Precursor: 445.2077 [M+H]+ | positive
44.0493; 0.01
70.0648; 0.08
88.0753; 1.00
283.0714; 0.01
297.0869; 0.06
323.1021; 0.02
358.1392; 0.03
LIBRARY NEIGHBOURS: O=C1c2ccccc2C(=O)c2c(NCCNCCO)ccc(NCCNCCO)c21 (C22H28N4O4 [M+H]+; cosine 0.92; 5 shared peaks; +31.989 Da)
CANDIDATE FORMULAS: C18H32F4N4S2 (-0.1 ppm), C22H28N4O6 (-1.0 ppm), C21H36Cl2F2O3 (-1.2 ppm); 77 CHNOPSFCl formulas within 5 ppm
FORMULA: C22H28N4O6
CLASS: Benzenoids > Anthracenes > Anthraquinones
GROUPS: ketone; phenol; alcohol; secondary amine; aniline nitrogen; benzene ring
NAME: mitoxantrone
SMILES: O=C1c2c(O)ccc(O)c2C(=O)c2c(NCCNCCO)ccc(NCCNCCO)c21
INSTRUMENT: Orbitrap ID-X
COLLISION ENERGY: NCE 30%
